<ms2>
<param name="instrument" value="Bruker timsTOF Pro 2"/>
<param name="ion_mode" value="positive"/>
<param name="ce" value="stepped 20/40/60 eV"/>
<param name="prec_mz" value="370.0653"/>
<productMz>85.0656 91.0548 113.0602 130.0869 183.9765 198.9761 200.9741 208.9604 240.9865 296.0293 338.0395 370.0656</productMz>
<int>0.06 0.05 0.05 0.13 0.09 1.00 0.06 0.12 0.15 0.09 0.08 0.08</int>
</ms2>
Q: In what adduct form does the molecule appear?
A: [M+H]+
Q: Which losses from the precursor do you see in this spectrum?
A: CH4O (methanol) to 338.0395, C3H6O2 (C3H6O2 (methyl acetate or propionic acid)) to 296.0293
Q: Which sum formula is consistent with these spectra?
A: C16H20BrNO4
Q: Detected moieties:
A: ester, amide, methoxy, benzene ring, aryl bromide
Q: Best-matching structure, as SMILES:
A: COC(=O)CC(NC(=O)C1CCOCC1)c1ccc(Br)cc1
Q: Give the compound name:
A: methyl 3-(4-bromophenyl)-3-[(oxan-4-yl)formamido]propanoate
